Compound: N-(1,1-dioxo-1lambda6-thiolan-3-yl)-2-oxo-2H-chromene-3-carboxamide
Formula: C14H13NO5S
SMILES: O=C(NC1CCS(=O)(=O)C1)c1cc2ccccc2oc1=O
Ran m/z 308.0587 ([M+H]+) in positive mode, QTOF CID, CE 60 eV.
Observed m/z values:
large [> 30 %]: 89.039 101.039 145.029 173.024
medium [5–30 %]: 74.016 75.024
small [≤ 5 %]: 116.050 128.051 129.034 131.050 172.040 214.050
